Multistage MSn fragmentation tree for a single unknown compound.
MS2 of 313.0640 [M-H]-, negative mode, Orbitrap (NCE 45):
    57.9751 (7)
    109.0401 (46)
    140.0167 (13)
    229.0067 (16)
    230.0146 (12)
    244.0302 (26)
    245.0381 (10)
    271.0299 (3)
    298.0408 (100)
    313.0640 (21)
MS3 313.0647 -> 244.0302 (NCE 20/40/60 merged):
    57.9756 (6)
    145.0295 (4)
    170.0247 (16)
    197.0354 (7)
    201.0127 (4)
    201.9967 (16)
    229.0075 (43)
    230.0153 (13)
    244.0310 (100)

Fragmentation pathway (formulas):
C16H13N2O3S- -(C4H5O)-> C12H8N2O2S-
1. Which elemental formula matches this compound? C16H14N2O3S
2. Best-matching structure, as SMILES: N(C(=O)C1CC1)c1nc(-c2cc3cc(OC)ccc3o2)cs1
